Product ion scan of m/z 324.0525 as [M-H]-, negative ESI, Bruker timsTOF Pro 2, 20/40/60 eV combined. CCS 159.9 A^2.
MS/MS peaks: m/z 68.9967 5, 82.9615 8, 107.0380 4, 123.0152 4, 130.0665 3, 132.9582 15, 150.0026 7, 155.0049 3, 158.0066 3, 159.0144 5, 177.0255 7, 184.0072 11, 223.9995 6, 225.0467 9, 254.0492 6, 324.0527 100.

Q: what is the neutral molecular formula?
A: C12H14F3NO4S
Q: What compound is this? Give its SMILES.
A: O=S(=O)(c1ccccc1NCC1(CO)COC1)C(F)(F)F
